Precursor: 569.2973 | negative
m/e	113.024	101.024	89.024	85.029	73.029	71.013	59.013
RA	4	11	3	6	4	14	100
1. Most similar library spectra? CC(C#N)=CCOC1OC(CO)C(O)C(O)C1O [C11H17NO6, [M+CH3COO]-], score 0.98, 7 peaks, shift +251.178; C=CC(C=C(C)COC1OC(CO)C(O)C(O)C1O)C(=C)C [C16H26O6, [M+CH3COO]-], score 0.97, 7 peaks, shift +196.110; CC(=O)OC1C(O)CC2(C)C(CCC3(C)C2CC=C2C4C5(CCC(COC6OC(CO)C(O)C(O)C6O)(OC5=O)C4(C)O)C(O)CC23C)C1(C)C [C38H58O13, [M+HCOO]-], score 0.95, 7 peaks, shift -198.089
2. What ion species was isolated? [M-H]-
3. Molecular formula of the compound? C29H46O11
4. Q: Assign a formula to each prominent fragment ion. 113.024 C5H5O3-; 101.024 C4H5O3-; 85.029 C4H5O2-; 71.013 C3H3O2-; 59.013 C2H3O2-
5. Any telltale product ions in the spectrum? 113.024 = hexuronic-acid or hexose ring fragment, 59.013 = acetate or sugar cross-ring ion
6. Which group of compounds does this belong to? Lipids and lipid-like molecules > Prenol lipids > Terpene glycosides
7. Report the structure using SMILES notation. C=C1C(OC2OC(CO)C(O)C(O)C2O)CC2C(C)(C)C(O)CCC2(C)C1CCC(C)=CCOC(=O)CC(=O)O
8. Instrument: Orbitrap ID-X
9. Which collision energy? 60% (normalized)
